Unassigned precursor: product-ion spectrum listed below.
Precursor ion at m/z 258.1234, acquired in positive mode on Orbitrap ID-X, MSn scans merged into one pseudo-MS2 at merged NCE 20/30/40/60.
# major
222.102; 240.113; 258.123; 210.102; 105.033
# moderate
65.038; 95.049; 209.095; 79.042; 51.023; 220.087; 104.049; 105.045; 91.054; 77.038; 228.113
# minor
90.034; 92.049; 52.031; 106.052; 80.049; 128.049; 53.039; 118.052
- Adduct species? [M+H]+
- Neutral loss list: H2O (water) to 240.113, H4O2 (two waters) to 222.102
- Formula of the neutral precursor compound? C14H15N3O2
- What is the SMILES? O=C(Nc1cc(C2CCCO2)n[nH]1)c1ccccc1
- Record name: N-[3-(oxolan-2-yl)-1H-pyrazol-5-yl]benzamide
